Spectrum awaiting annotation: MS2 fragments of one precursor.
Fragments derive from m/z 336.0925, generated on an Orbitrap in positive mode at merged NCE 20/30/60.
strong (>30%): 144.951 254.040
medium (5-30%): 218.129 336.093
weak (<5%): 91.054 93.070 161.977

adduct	[M+H]+
formula	C16H18ClN3OS
smiles	Cc1cnn(C2CC3CCC(C2)N3C(=O)c2ccc(Cl)s2)c1
